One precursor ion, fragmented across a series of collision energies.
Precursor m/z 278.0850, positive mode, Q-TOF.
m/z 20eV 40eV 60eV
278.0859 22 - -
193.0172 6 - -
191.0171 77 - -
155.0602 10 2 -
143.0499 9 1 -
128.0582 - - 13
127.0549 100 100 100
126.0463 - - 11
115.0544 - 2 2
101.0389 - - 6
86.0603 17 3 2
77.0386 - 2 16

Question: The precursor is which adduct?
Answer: [M+H]+
Question: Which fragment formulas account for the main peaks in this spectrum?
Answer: 191.0171 C10H7O2S+; 127.0549 C10H7+; 126.0463 C10H6+; 86.0603 C4H8NO+; 77.0386 C6H5+
Question: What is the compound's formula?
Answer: C14H15NO3S
Question: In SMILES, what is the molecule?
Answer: O=S(=O)(c1cccc2ccccc12)N1CCOCC1
